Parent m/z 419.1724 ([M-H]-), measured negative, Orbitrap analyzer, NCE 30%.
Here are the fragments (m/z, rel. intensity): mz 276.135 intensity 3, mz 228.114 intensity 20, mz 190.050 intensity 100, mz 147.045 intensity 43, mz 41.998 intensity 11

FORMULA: C23H24N4O4
GROUPS: carboxylic acid; amide; urea; benzene ring; indole; piperazine
SMILES: O=C(O)C(Cc1ccccc1)NC(=O)N1CCN(C(=O)c2c[nH]c3ccccc23)CC1
